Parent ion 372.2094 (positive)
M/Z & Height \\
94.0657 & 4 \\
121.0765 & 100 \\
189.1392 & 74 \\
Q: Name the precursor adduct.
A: [M+H]+
Q: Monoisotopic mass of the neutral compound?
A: 371.2009
Q: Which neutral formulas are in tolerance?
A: C21H26FN3O2 (+3.3 ppm), C17H32ClF2NO3 (-4.7 ppm), C18H30ClF4N (+4.9 ppm), C26H26FN (-7.6 ppm); 49 CHNOPSFCl formulas within 10 ppm
Q: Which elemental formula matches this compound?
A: C21H26FN3O2
Q: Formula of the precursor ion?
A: C21H27FN3O2+
Q: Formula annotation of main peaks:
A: 189.1392 C12H17N2+; 121.0765 C7H9N2+; 94.0657 C6H8N+
Q: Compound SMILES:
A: C1CCC(NC(=O)Cc2ccc(OC)c(F)c2)c2nn(C3CCCC3)cc21
Q: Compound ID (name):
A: N-(2-cyclopentyl-4,5,6,7-tetrahydro-2H-indazol-7-yl)-2-(3-fluoro-4-methoxyphenyl)acetamide
Q: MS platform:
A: Bruker timsTOF Pro 2
Q: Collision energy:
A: 40 eV
Q: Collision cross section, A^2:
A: 192.0
